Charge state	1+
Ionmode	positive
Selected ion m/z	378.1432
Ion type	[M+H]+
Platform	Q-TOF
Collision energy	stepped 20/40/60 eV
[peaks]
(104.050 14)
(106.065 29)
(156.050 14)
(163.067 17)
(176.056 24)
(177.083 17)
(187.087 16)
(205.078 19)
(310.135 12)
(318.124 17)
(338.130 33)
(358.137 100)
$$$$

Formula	C19H18F3N3O2
Smiles	CC(=O)Nc1ccc(NC2CCN(c3ccccc3)C2=O)c(C(F)(F)F)c1
